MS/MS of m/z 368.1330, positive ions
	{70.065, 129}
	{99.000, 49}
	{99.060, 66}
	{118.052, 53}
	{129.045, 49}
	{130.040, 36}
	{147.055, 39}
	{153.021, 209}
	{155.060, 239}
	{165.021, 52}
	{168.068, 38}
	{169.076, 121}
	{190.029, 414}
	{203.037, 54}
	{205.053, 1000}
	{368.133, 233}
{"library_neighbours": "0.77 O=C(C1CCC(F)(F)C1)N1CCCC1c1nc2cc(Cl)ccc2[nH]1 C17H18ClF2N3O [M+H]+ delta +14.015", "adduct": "[M+H]+", "candidate_formulas": "C18H20ClF2N3O (-1.6 ppm), C14H27ClN3O2PS (+1.9 ppm), C17H21NO8 (-2.7 ppm); 45 CHNOPSFCl formulas within 5 ppm", "formula": "C18H20ClF2N3O", "fragments": "205.053 C11H10ClN2+; 155.060 C10H7N2+; 153.021 C7H6ClN2+", "smiles": "O=C(C1CCC(F)(F)CC1)N1CCCC1c1nc2ccc(Cl)cc2[nH]1", "instrument": "Orbitrap ID-X, MSn scans merged into one pseudo-MS2", "collision_energy": "merged NCE 20/40/45/60"}
